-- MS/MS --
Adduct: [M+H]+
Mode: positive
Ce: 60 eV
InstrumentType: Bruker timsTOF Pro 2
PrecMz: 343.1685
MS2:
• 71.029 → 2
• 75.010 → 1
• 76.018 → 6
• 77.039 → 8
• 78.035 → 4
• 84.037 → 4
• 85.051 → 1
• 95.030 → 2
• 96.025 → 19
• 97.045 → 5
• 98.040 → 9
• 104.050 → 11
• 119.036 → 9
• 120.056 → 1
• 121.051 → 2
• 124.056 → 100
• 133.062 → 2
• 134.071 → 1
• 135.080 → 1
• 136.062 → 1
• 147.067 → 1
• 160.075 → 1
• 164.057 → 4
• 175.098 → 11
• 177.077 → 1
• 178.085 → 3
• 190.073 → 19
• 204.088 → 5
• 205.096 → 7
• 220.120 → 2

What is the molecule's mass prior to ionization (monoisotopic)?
342.1604
Provide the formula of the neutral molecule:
C17H19FN6O
Please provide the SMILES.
CC(NC(=O)c1cc(C(C)(C)C)n2ncnc2n1)c1ncccc1F
Annotated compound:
7-tert-butyl-N-[1-(3-fluoropyridin-2-yl)ethyl]-[1,2,4]triazolo[1,5-a]pyrimidine-5-carboxamide
